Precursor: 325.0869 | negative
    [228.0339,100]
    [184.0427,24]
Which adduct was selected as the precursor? [M-H]-. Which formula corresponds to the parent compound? C14H18N2O5S. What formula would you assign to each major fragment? 228.0339 C9H10NO4S-; 184.0427 C8H10NO2S-. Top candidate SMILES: C=CCNC(=O)COC(=O)c1ccc(S(=O)(=O)N(C)C)cc1. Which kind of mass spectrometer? Bruker timsTOF Pro 2. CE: 20 eV. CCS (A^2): 173.8.
